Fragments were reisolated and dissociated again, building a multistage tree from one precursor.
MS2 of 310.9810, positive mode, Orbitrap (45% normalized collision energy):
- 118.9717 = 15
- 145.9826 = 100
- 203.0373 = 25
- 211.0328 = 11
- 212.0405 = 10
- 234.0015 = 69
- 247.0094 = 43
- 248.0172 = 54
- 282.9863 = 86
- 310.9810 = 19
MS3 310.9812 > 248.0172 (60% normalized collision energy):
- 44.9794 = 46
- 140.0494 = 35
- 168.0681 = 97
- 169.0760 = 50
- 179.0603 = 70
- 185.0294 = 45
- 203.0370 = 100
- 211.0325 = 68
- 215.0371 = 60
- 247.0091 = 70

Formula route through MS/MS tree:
C13H9Cl2N2OS+ -(CClO)-> C12H9ClN2S+
- Adduct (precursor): [M+H]+
- Elemental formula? C13H8Cl2N2OS
- Any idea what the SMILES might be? O=C1CN=C(c2ccccc2Cl)c2cc(Cl)sc2N1
